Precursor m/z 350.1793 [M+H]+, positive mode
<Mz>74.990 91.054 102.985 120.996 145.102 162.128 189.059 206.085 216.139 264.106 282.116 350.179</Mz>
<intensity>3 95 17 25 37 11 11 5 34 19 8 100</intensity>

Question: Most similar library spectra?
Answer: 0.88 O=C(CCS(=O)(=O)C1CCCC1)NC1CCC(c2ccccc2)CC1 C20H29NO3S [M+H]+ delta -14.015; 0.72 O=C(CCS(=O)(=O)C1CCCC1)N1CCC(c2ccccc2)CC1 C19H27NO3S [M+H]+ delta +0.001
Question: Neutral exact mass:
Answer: 349.1712
Question: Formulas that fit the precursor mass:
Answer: C19H27NO3S (+2.5 ppm), C15H26F2N3O2P (-3.0 ppm), C14H28ClN5OS (+4.9 ppm), C18H30Cl2FN (-5.5 ppm), C12H27F3N3O3P (-6.3 ppm); 39 CHNOPSFCl formulas within 10 ppm
Question: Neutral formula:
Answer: C19H27NO3S
Question: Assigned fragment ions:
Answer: 216.139 C14H18NO+, 145.102 C11H13+, 91.054 C7H7+
Question: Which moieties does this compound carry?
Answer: amide; sulfone; benzene ring
Question: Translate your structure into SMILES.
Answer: O=C(CCS(=O)(=O)C1CCCC1)NCC1(c2ccccc2)CCC1
Question: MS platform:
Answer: Bruker timsTOF Pro 2
Question: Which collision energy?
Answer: stepped 20/40/60 eV
Question: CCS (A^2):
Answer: 186.8
